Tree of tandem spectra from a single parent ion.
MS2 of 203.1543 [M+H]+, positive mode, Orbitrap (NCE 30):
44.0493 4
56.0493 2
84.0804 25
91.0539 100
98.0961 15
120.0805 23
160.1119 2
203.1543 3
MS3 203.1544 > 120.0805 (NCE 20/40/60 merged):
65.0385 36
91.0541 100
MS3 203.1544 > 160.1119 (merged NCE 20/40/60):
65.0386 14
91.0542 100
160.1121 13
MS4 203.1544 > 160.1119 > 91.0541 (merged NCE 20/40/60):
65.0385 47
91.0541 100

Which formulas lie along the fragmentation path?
C13H19N2+ -(C5H9N)-> C8H10N+
C13H19N2+ -(C2H5N)-> C11H14N+ -(C4H7N)-> C7H7+
Write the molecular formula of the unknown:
C13H18N2
Annotated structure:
c1ccc(CN2CC3(CCCN3)C2)cc1
